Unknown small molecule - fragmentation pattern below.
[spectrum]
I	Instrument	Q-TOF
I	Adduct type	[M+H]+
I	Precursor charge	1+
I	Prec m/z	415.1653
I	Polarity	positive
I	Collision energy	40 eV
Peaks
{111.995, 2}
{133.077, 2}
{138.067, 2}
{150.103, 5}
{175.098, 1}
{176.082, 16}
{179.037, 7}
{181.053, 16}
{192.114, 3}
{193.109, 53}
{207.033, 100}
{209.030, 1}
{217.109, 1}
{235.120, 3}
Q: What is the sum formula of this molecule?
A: C20H23ClN6O2
Q: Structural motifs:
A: amide; pyridine; piperidine; imidazole; pyrazole; aryl chloride
Q: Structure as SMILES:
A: c1cc2nc(CC)c(C(=O)N3CCCC(c4n[nH]cc4NC(C)=O)C3)n2cc1Cl
